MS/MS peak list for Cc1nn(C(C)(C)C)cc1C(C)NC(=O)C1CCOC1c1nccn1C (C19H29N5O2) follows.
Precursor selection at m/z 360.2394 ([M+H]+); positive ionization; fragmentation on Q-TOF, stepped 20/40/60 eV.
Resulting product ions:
above 30% of base peak: 109.077	165.140
5-30%: 196.109	222.124	179.082	360.240
CCS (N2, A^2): 196.0
